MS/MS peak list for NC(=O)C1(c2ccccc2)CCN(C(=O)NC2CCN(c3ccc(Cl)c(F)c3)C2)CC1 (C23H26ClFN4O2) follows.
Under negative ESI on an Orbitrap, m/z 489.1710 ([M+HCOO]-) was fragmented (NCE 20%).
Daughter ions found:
44.9977 = 100; 203.1192 = 93 = C12H15N2O-; 41.9981 = 21 = CNO-; 443.1691 = 13; 400.1625 = 7
